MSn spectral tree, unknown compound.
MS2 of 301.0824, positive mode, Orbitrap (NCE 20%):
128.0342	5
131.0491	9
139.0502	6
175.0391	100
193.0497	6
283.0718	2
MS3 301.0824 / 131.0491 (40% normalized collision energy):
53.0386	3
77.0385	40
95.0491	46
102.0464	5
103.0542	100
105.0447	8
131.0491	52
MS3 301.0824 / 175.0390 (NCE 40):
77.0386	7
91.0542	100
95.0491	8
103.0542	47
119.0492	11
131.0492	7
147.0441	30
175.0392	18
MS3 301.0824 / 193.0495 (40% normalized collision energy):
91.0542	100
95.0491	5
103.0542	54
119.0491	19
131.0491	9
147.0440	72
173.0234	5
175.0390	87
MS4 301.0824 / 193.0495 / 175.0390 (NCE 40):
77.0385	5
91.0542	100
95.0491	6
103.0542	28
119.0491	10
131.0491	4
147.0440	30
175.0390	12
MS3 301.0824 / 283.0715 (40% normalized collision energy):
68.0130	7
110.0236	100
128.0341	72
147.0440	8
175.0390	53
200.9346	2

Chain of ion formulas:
C15H13N2O5+, minus C6H6N2O4 gives C9H7O+
C15H13N2O5+, minus C5H6N2O2 gives C10H7O3+
C15H13N2O5+, minus H2O gives C15H11N2O4+
Adduct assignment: [M+H]+. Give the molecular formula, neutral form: C15H12N2O5. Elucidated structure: Cc1ocnc1C(=O)NCc1c(C(=O)O)oc2ccccc12.
